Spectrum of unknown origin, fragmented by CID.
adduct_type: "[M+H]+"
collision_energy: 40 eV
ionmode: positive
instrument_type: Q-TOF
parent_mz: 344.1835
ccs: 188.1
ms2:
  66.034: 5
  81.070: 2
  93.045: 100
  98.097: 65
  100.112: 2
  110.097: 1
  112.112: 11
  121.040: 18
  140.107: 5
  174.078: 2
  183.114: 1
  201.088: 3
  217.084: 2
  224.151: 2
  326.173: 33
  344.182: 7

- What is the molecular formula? C16H21N7O2
- Proposed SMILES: Cc1cnc(C(=O)Nc2ncn(CC(=O)N3CCCCCC3)n2)cn1
